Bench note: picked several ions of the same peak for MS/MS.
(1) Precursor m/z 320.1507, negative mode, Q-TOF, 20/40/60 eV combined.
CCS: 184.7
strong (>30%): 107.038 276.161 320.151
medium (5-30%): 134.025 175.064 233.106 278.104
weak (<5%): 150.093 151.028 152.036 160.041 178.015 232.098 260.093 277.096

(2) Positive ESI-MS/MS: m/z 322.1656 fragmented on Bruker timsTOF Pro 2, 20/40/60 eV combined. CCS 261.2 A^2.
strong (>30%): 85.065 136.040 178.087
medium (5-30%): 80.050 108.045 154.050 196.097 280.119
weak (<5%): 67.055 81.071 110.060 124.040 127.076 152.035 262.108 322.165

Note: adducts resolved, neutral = 321.1580 from 320.1507 as [M-H]-; 321.1583 from 322.1656 as [M+H]+.
Formula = C17H23NO5
Fragments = from the [M-H]- precursor, 278.104 C14H16NO5-; 276.161 C16H22NO3-; 233.106 C13H15NO3-; 134.025 C7H4NO2-; 107.038 C6H5NO-
Smiles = O=C(O)c1ccc(OC(C)C)c(NC(=O)CC2CCCCO2)c1
